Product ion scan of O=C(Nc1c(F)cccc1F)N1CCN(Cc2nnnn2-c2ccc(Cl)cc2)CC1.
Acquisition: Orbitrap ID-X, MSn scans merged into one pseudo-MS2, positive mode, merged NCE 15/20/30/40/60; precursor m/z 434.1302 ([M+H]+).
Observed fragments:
{42.0338, 74}
{44.0494, 51}
{56.0494, 225}
{58.0650, 41}
{70.0650, 247}
{82.0649, 38}
{84.0680, 40}
{97.0758, 64}
{99.0915, 999}
{113.0707, 118}
{128.0304, 66}
{151.0056, 41}
{179.0006, 91}
{254.1098, 572}
{277.0852, 53}
{279.1121, 442}
